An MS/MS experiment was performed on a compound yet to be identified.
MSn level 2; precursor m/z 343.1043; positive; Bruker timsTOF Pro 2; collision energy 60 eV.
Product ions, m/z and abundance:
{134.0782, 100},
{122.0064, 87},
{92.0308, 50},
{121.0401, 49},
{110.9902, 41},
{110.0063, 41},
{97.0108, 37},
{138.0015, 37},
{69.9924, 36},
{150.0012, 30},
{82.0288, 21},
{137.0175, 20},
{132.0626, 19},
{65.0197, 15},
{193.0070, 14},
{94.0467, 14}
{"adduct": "[M+H]+", "precursor_ion": "C14H17F2N4O2S+", "formula": "C14H16F2N4O2S", "groups": "tertiary amine; urea; pyrrolidine; thiophene", "smiles": "O=C(Nc1cc(-c2cccs2)on1)NC1CCN(CC(F)F)C1"}
